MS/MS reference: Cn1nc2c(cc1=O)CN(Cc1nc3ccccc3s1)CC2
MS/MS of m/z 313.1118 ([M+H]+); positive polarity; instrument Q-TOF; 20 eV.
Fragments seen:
148.0222   4; 150.0376   42; 164.0825   45; 165.0902   100; 178.0981   66; 313.1127   14
CCS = 178.1
